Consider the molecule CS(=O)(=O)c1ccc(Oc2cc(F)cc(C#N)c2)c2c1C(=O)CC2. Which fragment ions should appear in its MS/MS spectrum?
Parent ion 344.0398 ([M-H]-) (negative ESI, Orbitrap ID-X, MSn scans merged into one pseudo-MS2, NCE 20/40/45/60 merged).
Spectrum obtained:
```
"78.9856","4"
"88.0193","4"
"89.0034","20"
"116.0144","16"
"117.0346","5"
"136.0203","100"
"145.0294","34"
"236.0515","5"
"264.0465","29"
"265.0542","17"
"329.0160","9"
"344.0398","76"
```
